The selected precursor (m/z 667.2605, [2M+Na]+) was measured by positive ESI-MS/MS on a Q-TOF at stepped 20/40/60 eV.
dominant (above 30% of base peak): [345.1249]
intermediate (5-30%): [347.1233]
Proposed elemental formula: C16H22N2O3S.
